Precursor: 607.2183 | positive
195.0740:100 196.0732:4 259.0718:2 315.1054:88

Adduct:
[2M+Na]+
Which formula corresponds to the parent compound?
C11H15F3N4O2
Major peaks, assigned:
195.0740 C7H10F3N2O+
In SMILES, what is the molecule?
CCc1nc(CN2CC(C(N)=O)C(C(F)(F)F)C2)no1
MS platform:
Bruker timsTOF Pro 2
Collision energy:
40 eV
Collision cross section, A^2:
222.2
